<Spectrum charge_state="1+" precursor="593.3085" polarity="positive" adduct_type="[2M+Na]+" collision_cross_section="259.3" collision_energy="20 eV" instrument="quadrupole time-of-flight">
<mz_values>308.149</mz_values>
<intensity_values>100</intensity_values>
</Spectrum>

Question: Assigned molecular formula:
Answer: C15H19N5O
Question: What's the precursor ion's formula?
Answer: C30H38N10NaO2+
